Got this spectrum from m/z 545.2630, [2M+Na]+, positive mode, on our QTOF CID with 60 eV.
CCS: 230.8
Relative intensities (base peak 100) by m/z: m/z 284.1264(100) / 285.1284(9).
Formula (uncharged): C15H19NO3
Ion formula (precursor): C30H38N2NaO6+
Top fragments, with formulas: 284.1264 C15H19NNaO3+
Functional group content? amide, benzene ring
Give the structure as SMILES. Cc1ccc2c(c1)CN(C(=O)C1CCCO1)CCO2
